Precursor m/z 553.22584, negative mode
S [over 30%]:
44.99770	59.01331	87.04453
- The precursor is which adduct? [M+HCOO]-
- What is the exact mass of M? 508.2273
- What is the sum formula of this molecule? C27H34F2O7
- Characteristic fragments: 59.01331 = acetate or sugar cross-ring ion
- State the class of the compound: Steroids and steroid derivatives / Pregnane steroids
- Enter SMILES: CCCC(=O)OC1(C(=O)COC(C)=O)CCC2C3CC(F)C4=CC(=O)C=CC4(C)C3(F)C(O)CC21C
- Name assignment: difluprednate
- Instrument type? Orbitrap ID-X
- CE: NCE 60%
